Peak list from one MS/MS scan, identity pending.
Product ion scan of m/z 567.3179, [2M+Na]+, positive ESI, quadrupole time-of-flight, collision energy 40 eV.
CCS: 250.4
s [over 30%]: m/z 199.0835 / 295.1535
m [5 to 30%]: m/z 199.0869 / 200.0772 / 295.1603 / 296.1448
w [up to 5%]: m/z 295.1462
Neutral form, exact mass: 272.1637. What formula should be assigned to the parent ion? C30H40N8NaO2+. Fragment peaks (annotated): 295.1535 C15H20N4NaO+, 199.0835 C10H12N2NaO+. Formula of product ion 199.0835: C10H12N2NaO+. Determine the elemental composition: C15H20N4O. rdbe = 8. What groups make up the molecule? amide, pyridine, pyrazole. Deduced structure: c1c(C)ccnc1NC(=O)CC(C)n1nc(C)cc1C.
